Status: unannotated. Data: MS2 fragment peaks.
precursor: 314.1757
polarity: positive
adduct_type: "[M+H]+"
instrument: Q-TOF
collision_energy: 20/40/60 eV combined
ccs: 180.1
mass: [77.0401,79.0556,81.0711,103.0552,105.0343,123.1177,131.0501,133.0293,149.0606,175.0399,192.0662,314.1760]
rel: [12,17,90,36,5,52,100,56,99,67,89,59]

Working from [M+H]+: M = 314.1757 - 1.0073 = 313.1684 Da.
27 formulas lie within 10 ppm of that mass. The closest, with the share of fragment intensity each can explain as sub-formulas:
C19H23NO3 +2.0 ppm, 81%
C13H24N5O2P +5.3 ppm, 70%
C12H20FN7O2 +6.9 ppm, 75%
The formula C19H23NO3 best accounts for the observed fragments, at +2.0 ppm and RDBE 9.
Here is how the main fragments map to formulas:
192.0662 C10H10NO3+, loss of C9H14
175.0399 C10H7O3+, loss of C9H17N
149.0606 C9H9O2+, loss of C10H15NO
133.0293 C8H5O2+, loss of C11H19NO
131.0501 C9H7O+, loss of C10H17NO2
123.1177 C9H15+, loss of C10H9NO3
81.0711 C6H9+, loss of C13H15NO3
Structural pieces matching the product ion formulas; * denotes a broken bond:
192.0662 *NC(=O)CC1OC(=O)c2ccccc21
175.0399 *C(=O)CC1OC(=O)c2ccccc21
149.0606 *CC1OC(=O)c2ccccc21
133.0293 *C1OC(=O)c2ccccc21
Name: N-(1-{bicyclo[2.2.1]heptan-2-yl}ethyl)-2-(3-oxo-1,3-dihydro-2-benzofuran-1-yl)acetamide; Formula: C19H23NO3; SMILES: CC(NC(=O)CC1OC(=O)c2ccccc21)C1CC2CCC1C2
